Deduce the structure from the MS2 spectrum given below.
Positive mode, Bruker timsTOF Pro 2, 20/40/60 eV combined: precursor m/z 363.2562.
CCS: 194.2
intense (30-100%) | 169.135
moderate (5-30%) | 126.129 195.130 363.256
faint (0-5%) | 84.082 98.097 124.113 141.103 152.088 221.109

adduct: [M+H]+
formula: C20H31FN4O
smiles: CCCN1CCC(NC(=O)N2CCN(c3ccccc3F)CC2C)CC1
